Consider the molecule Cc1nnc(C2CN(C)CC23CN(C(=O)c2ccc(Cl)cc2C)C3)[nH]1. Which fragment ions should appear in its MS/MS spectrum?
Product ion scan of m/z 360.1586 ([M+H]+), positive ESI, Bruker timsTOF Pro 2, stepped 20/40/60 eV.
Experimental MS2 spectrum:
+++ above 30% of base peak: m/z 125.0159 153.0108 360.1593
++ 5-30%: m/z 89.0394 136.0876 148.0875 177.1142 179.1297
+ below 5%: m/z 96.0815 99.0005 108.0815 134.0719 191.1296 317.1169
